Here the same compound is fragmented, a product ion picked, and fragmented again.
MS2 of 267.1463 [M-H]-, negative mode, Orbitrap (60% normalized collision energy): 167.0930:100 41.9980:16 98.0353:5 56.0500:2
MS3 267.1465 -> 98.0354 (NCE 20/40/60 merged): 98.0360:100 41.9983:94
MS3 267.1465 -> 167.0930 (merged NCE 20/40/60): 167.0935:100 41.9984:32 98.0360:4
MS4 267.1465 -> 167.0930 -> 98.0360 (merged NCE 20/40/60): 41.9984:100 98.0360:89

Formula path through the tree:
C12H19N4O3- -(C9H15NO2)-> C3H4N3O-
C12H19N4O3- -(C5H8O2)-> C7H11N4O- -(C4H7N)-> C3H4N3O-
FORMULA: C12H20N4O3
SMILES: CC(C)(C)OC(=O)N1CCCC(c2n[nH]c(=O)[nH]2)C1
